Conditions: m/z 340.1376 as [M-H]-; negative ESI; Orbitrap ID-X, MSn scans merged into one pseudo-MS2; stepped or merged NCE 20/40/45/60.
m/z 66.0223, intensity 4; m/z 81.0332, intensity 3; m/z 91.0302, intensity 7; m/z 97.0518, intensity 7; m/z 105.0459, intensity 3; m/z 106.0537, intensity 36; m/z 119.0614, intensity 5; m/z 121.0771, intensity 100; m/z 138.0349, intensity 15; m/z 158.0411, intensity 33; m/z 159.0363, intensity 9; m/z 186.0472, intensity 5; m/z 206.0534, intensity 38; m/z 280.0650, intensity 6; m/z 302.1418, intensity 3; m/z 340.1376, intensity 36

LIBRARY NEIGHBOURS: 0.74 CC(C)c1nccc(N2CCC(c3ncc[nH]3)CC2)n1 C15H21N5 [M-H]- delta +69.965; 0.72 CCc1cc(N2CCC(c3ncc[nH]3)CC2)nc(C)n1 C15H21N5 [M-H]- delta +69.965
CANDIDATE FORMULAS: C18H17F2N5 (-1.0 ppm), C13H23N7S2 (-2.2 ppm), C14H29Cl2N3S (-3.1 ppm), C15H18F3N5O (-4.3 ppm); 21 CHNOPSFCl formulas within 5 ppm
FORMULA: C18H17F2N5
RDBE: 12
GROUPS: benzene ring, piperidine, imidazole, aryl fluoride
SMILES: Fc1cccc(F)c1-c1ccc(N2CCC(c3ncc[nH]3)CC2)nn1
